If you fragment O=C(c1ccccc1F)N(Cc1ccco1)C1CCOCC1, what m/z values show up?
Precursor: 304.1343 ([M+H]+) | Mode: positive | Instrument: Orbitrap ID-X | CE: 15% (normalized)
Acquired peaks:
81.0332 = 100 <C5H5O+>; 83.0488 = 10 <C5H7O+>; 123.0239 = 2 <C7H4FO+>; 154.0662 = 11 <C8H9FNO+>; 236.1088 = 4 <C13H15FNO2+>; 304.1352 = 3 <C17H19FNO3+>
